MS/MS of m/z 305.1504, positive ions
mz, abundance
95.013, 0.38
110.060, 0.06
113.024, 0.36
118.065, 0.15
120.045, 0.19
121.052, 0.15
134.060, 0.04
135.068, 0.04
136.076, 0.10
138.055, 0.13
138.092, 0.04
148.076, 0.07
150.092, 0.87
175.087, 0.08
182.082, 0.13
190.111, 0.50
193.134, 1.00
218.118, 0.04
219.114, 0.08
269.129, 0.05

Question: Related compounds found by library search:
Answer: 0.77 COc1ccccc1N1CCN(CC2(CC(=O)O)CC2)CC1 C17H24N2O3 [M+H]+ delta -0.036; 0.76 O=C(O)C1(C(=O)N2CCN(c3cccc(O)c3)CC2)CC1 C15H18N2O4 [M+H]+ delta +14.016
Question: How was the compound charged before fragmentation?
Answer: [M+H]+
Question: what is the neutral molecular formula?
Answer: C16H20N2O4
Question: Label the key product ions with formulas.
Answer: 193.134 C11H17N2O+, 190.111 C11H14N2O+, 150.092 C9H12NO+, 113.024 C5H5O3+, 95.013 C5H3O2+
Question: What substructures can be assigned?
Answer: carboxylic acid; amide; methoxy; aniline nitrogen; benzene ring; piperazine
Question: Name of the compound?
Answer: 1-[4-(2-methoxyphenyl)piperazine-1-carbonyl]cyclopropane-1-carboxylic acid
Question: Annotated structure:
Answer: c1ccc(OC)c(N2CCN(C(=O)C3(C(=O)O)CC3)CC2)c1
Question: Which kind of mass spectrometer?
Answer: Bruker timsTOF Pro 2
Question: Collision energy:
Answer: 40 eV
Question: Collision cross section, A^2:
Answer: 169.1
